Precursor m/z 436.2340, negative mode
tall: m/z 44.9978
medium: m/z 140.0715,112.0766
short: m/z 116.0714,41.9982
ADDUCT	[M+HCOO]-
NEUTRAL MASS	391.2359
FORMULA	C22H33NO5
FRAGMENTS	140.0715 C7H10NO2-; 112.0766 C6H10NO-; 44.9978 CHO2-
CLASS	Organoheterocyclic compounds > Naphthofurans
GROUPS	ester; lactone; amide
SMILES	CC(=O)NC(C(=O)OC1CCC(C)(C)C2CC=C3C(=O)OCC3C12C)C(C)C
NAME	Berkedrimane A
REPORTED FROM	Penicillium solitum
INSTRUMENT	Orbitrap ID-X
COLLISION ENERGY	NCE 60%
